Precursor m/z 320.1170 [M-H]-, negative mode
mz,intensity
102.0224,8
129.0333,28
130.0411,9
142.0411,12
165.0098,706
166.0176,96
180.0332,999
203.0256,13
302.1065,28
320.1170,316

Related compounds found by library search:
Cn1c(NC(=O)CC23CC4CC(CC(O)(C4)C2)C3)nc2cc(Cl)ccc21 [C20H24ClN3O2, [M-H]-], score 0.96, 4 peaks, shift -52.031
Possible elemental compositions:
C16H20ClN3O2 (-0.4 ppm), C9H19F4N5OS (-1.1 ppm), C14H24FNO2S2 (+3.2 ppm), C11H23ClF3N3S (-3.3 ppm), C10H20F4N3O2P (+4.2 ppm); 20 CHNOPSFCl formulas within 5 ppm
Molecular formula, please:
C16H20ClN3O2
What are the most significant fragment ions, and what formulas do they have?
180.0332 C8H7ClN3-; 166.0176 C7H5ClN3-
Any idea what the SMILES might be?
Cn1c(NC(=O)CCC2CCOCC2)nc2c(Cl)cccc21
MS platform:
Orbitrap ID-X, MSn scans merged into one pseudo-MS2
Collision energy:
NCE 20/40/45/60 merged
